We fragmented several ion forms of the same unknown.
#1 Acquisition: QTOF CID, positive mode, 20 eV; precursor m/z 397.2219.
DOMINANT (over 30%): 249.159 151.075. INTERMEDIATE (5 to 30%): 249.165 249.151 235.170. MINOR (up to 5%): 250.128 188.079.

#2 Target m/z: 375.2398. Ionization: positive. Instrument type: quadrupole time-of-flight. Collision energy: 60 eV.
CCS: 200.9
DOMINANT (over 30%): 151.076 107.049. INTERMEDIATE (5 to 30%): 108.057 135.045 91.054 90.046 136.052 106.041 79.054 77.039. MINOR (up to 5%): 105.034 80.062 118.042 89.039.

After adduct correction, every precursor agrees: 374.2327 from 397.2219 as [M+Na]+; 374.2325 from 375.2398 as [M+H]+.
FORMULA: C20H30N4O3
FRAGMENTS: from the [M+Na]+ precursor, 249.159 C14H21N2O2+; 151.075 C9H11O2+
SMILES: n1c(CN2CCN(Cc3ccc(OC)c(OC)c3)CC2)noc1C(C)(C)C
NAME: 1-[(5-tert-butyl-1,2,4-oxadiazol-3-yl)methyl]-4-[(3,4-dimethoxyphenyl)methyl]piperazine
